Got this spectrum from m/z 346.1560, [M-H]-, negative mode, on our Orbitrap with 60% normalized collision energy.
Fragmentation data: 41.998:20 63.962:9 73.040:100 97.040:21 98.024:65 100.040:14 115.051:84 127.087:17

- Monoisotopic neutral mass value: 347.1645
- Which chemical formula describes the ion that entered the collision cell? C18H21FN3O3-
- Assigned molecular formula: C18H22FN3O3
- Calculate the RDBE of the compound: 9
- Structure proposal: CC(=O)NC(Cc1c[nH]c2cc(F)ccc12)C(=O)N1CCC(CO)C1
